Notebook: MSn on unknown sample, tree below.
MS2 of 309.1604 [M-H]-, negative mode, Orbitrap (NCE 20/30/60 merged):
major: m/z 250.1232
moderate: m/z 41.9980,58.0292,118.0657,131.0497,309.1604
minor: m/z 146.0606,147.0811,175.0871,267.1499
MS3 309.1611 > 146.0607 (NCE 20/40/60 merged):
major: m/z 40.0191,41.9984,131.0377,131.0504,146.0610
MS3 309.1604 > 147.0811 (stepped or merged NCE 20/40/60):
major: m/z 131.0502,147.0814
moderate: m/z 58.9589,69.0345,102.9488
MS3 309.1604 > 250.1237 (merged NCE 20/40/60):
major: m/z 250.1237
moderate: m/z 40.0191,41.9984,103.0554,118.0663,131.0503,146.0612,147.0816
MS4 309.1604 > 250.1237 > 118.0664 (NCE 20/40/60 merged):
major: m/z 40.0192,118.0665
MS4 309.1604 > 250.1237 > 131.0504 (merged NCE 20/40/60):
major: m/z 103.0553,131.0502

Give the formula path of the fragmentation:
C19H21N2O2- -(C10H13NO)-> C9H8NO-
C19H21N2O2- -(C9H10N2O)-> C10H11O-
C19H21N2O2- -(C2H5NO)-> C17H16NO- -(C9H8O)-> C8H8N-
C19H21N2O2- -(C2H5NO)-> C17H16NO- -(C8H9N)-> C9H7O-
{"formula": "C19H22N2O2", "smiles": "CC(=O)NC(Cc1ccccc1)C(=O)NC(C)c1ccccc1", "name": "2-(acetylamino)-3-phenyl-N-(1-phenylethyl)propanamide"}
